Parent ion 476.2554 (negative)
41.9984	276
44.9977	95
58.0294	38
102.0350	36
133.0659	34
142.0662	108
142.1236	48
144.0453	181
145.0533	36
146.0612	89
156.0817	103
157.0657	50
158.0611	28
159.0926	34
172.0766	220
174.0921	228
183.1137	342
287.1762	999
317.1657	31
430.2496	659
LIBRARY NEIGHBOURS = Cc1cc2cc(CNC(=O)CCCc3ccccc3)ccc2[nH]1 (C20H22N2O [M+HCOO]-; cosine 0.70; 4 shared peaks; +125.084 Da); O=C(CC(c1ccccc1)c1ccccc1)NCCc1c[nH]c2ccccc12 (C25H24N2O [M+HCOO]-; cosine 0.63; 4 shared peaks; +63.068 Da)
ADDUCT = [M+HCOO]-
FORMULA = C27H33N3O2
RDBE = 13
SMILES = CC(C)CCNC(=O)C1(C)CCc2ccccc2C(=O)N1CCc1c[nH]c2ccccc12
INSTRUMENT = Orbitrap ID-X, MSn scans merged into one pseudo-MS2
COLLISION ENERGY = NCE 15/20/40/60 merged
